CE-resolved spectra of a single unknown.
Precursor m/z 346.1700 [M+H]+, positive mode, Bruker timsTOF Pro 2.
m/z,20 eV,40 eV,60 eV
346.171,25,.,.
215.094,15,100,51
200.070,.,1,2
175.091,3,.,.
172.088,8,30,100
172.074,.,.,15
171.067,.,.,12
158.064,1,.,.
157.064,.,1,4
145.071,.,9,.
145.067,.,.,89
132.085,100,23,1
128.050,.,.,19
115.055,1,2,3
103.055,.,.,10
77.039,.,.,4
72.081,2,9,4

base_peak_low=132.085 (C6H14NS+); base_peak_high=172.088 (C10H10N3+)
Q: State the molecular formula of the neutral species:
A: C17H23N5OS
Q: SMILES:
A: CC(NC(=O)N1CCSC(C)(C)C1)c1cccc(-n2cncn2)c1
